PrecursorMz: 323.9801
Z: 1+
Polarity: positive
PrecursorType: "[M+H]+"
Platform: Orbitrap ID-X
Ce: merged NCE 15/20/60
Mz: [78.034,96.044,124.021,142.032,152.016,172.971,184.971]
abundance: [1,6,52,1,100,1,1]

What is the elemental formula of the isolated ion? C12H11BrN3OS+
Which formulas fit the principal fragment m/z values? 152.016 C7H6NOS+, 124.021 C6H6NS+
Write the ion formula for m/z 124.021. C6H6NS+
Interpret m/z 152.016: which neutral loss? C5H5BrN2
From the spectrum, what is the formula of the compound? C12H10BrN3OS
Sum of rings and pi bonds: 9
Which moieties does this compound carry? amide; thioether; pyridine; aryl bromide
Deduced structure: O=C(CSc1ccccn1)Nc1ccc(Br)cn1
